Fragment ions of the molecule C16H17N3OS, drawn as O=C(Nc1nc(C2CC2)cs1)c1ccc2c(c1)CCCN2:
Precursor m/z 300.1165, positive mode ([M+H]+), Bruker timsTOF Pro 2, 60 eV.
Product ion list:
> 30 % at m/z 104.050 [C7H6N+], 117.058 [C8H7N+], 132.081 [C9H10N+], 160.076 [C10H10NO+].
5–30 % at m/z 77.039 [C6H5+], 105.070 [C8H9+], 115.054 [C9H7+], 130.066 [C9H8N+], 131.073 [C9H9N+].
≤ 5 % at m/z 79.054, 90.047 [C7H6+], 103.054 [C8H7+].
CCS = 174.9
